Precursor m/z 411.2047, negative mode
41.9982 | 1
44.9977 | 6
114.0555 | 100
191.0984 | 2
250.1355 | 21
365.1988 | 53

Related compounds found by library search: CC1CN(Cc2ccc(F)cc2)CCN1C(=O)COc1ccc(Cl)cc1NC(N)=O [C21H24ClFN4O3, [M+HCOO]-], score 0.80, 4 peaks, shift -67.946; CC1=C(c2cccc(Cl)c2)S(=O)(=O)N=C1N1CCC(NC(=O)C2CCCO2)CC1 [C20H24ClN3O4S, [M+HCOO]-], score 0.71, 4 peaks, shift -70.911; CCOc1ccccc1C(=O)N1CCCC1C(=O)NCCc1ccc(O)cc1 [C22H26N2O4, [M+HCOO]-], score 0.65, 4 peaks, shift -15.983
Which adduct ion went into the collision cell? [M+HCOO]-
Neutral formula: C18H27FN4O3
What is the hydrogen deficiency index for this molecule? 7
Candidate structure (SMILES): CC(=O)N1CCCN(c2ccc(F)cc2NC(=O)NC(C)(C)CO)CC1
Which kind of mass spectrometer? Orbitrap ID-X
Collision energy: NCE 20
